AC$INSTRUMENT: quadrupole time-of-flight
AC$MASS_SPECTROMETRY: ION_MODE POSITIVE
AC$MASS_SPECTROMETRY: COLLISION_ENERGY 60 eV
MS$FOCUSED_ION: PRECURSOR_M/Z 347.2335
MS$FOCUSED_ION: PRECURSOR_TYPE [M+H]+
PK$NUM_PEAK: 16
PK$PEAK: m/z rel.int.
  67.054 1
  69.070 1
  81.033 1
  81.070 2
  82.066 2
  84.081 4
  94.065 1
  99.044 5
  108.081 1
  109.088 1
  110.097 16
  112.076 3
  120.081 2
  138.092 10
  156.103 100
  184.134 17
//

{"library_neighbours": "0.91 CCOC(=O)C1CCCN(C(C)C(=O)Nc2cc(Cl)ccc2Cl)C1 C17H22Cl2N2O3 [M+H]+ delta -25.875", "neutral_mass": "346.2256", "candidate_formulas": "C20H30N2O3 (+1.7 ppm), C18H32F2N2S (+2.3 ppm), C13H27FN8O2 (+6.1 ppm), C20H33ClF2 (+6.8 ppm), C18H29F3N2O (+8.7 ppm); 20 CHNOPSFCl formulas within 10 ppm", "formula": "C20H30N2O3", "fragments": "184.134 C10H18NO2+; 156.103 C8H14NO2+; 138.092 C8H12NO+; 110.097 C7H12N+; 99.044 C5H7O2+", "smiles": "c1cc(C(C)C)ccc1NC(=O)C(C)N1CCC(C(=O)OCC)CC1"}
